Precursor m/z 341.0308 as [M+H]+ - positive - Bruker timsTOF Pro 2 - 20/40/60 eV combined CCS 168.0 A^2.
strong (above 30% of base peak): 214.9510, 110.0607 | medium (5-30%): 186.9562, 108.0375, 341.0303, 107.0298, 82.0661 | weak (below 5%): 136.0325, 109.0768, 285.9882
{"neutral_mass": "340.0223", "formula": "C14H14BrFN2O2", "rdbe": "8", "groups": "amide; benzene ring; aryl fluoride; aryl bromide", "smiles": "c1(Br)ccc(F)c(C(=O)NCc2coc(CC)n2)c1C", "name": "3-bromo-N-[(2-ethyl-1,3-oxazol-4-yl)methyl]-6-fluoro-2-methylbenzamide"}
